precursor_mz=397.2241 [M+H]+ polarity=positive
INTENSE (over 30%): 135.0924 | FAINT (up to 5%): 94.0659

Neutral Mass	396.2161
Formula	C22H28N4O3
Smiles	Cn1cc2c(n1)CCCC2NC(=O)C1CCN(C(=O)COc2ccccc2)CC1
Instrument	Bruker timsTOF Pro 2
Collision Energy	40 eV
Ccs	183.7
